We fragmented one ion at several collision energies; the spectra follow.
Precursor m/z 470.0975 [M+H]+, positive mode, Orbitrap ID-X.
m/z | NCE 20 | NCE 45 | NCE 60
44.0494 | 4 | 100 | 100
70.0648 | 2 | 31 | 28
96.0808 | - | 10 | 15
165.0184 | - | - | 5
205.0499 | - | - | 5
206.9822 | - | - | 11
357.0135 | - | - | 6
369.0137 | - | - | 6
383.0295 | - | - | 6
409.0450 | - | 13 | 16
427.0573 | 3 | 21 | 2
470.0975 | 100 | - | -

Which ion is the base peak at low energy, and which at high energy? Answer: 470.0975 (C22H20ClF3NO5+) and 44.0494 (C2H6N+), respectively.
1. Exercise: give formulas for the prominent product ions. 427.0573 C20H15ClF3O5+; 409.0450 C20H13ClF3O4+; 96.0808 C6H10N+; 70.0648 C4H8N+; 44.0494 C2H6N+
2. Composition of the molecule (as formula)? C22H19ClF3NO5
3. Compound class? Flavones
4. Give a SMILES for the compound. CN1CCC(c2c(O)cc(O)c3c(=O)cc(-c4ccc(C(F)(F)F)cc4Cl)oc23)C1CO
5. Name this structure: Voruciclib
